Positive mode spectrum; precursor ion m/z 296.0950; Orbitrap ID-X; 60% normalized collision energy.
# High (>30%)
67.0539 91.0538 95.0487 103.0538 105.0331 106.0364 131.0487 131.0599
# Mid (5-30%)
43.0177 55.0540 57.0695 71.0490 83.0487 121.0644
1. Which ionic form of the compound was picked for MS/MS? [M+H-H2O]+
2. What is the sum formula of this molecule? C14H19NO5S
3. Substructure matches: carboxylic acid; sulfonamide; benzene ring
4. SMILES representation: O=C(O)c1ccc(CCNS(=O)(=O)CC2CCCO2)cc1
